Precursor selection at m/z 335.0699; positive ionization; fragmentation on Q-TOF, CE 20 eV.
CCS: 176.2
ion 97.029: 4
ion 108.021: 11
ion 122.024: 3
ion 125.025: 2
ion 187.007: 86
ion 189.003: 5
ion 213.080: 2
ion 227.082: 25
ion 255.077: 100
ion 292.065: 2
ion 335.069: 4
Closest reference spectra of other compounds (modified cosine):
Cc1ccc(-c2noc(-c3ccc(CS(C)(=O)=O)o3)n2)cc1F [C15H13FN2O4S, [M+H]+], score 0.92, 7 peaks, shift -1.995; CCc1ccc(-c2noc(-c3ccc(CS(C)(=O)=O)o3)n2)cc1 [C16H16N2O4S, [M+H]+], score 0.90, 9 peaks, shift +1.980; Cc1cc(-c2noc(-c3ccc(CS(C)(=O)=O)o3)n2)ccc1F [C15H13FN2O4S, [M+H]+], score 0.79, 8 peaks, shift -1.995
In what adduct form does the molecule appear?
[M+H]+
Formulas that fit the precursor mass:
C15H14N2O5S (+0.8 ppm), C10H21Cl2N2O4P (+3.1 ppm), C9H17Cl2FN4O4 (+4.6 ppm), C21H7FN4 (-8.5 ppm), C11H15F4O5P (+9.9 ppm); 103 CHNOPSFCl formulas within 10 ppm
Candidate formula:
C15H14N2O5S
Fragment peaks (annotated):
255.077 C14H11N2O3+; 227.082 C13H11N2O2+
Sum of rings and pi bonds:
10
Key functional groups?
sulfone; methoxy; benzene ring; furan
Give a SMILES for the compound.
COc1ccc(-c2noc(-c3ccc(CS(C)(=O)=O)o3)n2)cc1
